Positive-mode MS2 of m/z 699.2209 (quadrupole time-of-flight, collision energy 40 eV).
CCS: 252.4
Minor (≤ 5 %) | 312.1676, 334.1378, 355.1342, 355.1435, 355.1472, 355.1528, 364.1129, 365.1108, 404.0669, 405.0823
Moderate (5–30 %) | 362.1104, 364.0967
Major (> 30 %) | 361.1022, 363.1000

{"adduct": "[2M+Na]+", "neutral_mass": "338.1146", "formula": "C15H19ClN4O3"}
